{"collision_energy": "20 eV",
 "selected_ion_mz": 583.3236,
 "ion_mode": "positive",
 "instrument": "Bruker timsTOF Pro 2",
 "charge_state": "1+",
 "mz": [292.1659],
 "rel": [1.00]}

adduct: [2M+H]+
neutral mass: 291.1583
formula: C15H21N3O3
precursor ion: C30H43N6O6+
fragments: 292.1659 C15H22N3O3+
